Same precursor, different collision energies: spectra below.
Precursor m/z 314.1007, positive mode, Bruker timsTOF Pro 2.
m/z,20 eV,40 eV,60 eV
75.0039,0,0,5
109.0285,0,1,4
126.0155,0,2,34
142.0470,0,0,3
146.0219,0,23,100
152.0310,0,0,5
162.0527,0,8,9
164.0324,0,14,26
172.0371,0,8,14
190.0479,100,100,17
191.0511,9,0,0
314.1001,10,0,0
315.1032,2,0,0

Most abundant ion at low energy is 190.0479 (C8H7F3NO+); at high energy it is 146.0219 (C6H3F3N+).
Question: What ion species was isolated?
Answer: [M+H]+
Question: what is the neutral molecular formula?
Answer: C15H14F3NO3
Question: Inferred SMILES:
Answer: COc1ccc(OCCn2cc(C(F)(F)F)ccc2=O)cc1
Question: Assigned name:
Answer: 1-[2-(4-methoxyphenoxy)ethyl]-5-(trifluoromethyl)-1,2-dihydropyridin-2-one
